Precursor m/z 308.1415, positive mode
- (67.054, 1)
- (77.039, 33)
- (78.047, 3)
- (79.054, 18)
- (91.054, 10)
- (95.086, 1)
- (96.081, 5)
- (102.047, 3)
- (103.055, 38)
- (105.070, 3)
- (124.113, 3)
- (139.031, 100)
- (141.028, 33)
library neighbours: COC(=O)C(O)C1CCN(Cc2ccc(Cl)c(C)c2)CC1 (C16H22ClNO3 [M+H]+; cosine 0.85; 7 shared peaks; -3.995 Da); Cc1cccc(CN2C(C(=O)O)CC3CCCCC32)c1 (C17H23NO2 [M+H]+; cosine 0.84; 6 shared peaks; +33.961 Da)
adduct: [M+H]+
formula: C17H22ClNO2
precursor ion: C17H23ClNO2+
diagnostic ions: 91.054 = benzyl/tropylium; 77.039 = phenyl
smiles: Cc1cccc(CC(=O)N2CCC(O)CC23CCC3)c1Cl
name: 2-(2-chloro-3-methylphenyl)-1-{8-hydroxy-5-azaspiro[3.5]nonan-5-yl}ethan-1-one
instrument: Bruker timsTOF Pro 2
collision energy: 60 eV
ccs: 169.0
